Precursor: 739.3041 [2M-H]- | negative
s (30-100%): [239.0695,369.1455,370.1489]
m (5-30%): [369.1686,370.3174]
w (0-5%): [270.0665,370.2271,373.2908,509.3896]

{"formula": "C18H19FN6O2", "rdbe": "12", "smiles": "COc1ncc(NC(=O)N2CCCN(c3ncccc3F)CC2)cc1C#N", "name": "N-(5-cyano-6-methoxypyridin-3-yl)-4-(3-fluoropyridin-2-yl)-1,4-diazepane-1-carboxamide", "instrument": "Bruker timsTOF Pro 2", "collision_energy": "20/40/60 eV combined", "ccs": "270.7"}
